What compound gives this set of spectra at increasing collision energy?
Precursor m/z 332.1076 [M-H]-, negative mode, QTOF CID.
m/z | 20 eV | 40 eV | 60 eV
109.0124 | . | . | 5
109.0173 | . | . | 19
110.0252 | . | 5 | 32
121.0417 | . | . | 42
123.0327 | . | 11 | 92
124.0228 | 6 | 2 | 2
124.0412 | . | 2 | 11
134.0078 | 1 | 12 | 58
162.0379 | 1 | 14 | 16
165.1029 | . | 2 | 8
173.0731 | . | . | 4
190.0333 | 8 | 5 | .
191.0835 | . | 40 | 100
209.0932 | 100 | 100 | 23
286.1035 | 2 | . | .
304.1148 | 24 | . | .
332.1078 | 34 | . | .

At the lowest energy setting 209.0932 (C10H13N2O3-) is the base peak; at the highest, 191.0835 (C10H11N2O2-) is.
formula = C16H19N3O3S
smiles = CC(C)(CNC(=O)C12CCC(=O)N1c1ccccc1S2)C(N)=O
